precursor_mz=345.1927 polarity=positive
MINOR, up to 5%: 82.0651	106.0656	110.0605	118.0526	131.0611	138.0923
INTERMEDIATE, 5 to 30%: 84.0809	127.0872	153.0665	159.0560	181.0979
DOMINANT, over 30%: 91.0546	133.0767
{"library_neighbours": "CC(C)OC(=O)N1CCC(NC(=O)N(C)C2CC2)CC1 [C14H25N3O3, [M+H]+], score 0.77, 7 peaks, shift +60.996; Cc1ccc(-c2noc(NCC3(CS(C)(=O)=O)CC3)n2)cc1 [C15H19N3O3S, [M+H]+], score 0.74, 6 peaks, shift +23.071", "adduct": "[M+H]+", "candidate_formulas": "C17H32Cl2F2 (+1.5 ppm), C18H24N4O3 (+1.7 ppm), C15H31ClF2N2S (-3.0 ppm), C17H29ClN2O3 (-3.6 ppm), C14H28F3N2O2P (+4.0 ppm); 43 CHNOPSFCl formulas within 10 ppm", "formula": "C18H24N4O3", "precursor_ion": "C18H25N4O3+", "fragments": "159.0560 C9H7N2O+; 133.0767 C8H9N2+; 131.0611 C8H7N2+; 127.0872 C6H11N2O+; 106.0656 C7H8N+; 91.0546 C7H7+; 84.0809 C5H10N+", "smiles": "COCCC(=O)N1CCC(Nc2nc(-c3ccc(C)cc3)no2)CC1", "instrument": "Bruker timsTOF Pro 2", "collision_energy": "40 eV", "ccs": "181.5"}
